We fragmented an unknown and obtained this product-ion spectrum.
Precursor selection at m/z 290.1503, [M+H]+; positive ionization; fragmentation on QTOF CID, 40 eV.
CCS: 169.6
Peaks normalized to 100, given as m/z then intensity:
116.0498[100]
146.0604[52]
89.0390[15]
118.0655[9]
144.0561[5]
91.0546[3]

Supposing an [M+H]+ ion, M works out to 290.1503 - 1.0073 = 289.1430 Da.
Accurate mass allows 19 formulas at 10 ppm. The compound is C15H19N3O3 (+1.3 ppm, 8 rings plus double bonds).
Interpreting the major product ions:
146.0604 C9H8NO+, loss of C6H12N2O2
118.0655 C8H8N+, loss of C7H12N2O3
116.0498 C8H6N+, loss of C7H14N2O3
91.0546 C7H7+, loss of C8H13N3O3; benzyl/tropylium
89.0390 C7H5+, loss of C8H15N3O3
Give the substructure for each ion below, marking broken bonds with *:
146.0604 *Cc1cc(C#N)ccc1OC
118.0655 *Cc1cc(C#N)ccc1*
116.0498 *Cc1cc(C#N)ccc1*
Hit: 1-[(5-cyano-2-methoxyphenyl)methyl]-3-hydroxypiperidine-3-carboxamide, C15H19N3O3, COc1ccc(C#N)cc1CN1CCCC(O)(C(N)=O)C1
Isomeric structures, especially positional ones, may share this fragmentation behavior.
